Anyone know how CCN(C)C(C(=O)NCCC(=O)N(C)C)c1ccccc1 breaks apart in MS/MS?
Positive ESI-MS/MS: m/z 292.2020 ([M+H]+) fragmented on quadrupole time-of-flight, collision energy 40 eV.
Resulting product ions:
Ion m/z,Abund,ion
72.0442,0.04,C3H6NO+
91.0542,0.06,C7H7+
100.0758,0.09,C5H10NO+
118.0652,0.13,C8H8N+
120.0811,0.13,C8H10N+
148.1126,1.00,C10H14N+
160.0763,0.02,C10H10NO+
205.1335,0.02,C12H17N2O+
CCS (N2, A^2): 170.7
